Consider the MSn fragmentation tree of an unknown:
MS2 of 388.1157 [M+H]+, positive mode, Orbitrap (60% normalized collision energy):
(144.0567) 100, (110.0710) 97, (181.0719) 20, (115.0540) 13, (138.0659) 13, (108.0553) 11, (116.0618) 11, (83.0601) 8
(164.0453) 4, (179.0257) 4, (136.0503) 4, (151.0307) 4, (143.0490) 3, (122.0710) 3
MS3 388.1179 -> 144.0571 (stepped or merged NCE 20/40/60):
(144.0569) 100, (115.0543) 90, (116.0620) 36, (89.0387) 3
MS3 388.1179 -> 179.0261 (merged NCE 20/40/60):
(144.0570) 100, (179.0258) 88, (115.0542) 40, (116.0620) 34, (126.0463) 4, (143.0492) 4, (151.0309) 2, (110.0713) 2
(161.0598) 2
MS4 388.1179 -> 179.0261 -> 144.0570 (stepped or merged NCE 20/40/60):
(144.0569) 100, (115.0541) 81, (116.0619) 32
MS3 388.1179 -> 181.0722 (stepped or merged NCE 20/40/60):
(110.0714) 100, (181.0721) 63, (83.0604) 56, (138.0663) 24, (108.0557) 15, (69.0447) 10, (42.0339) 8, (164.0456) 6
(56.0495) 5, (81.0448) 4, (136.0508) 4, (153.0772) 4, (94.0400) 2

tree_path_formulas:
C18H19ClN5O3+ -(C8H11N5O2)-> C10H8ClO+ -(Cl)-> C10H8O+
C18H19ClN5O3+ -(C11H10ClNO)-> C7H9N4O2+
Q: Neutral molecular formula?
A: C18H18ClN5O3
Q: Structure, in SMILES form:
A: c1(C2(CNC(=O)C3CC3c3ccc(Cl)cc3)NC(=O)NC2=O)nccn1C
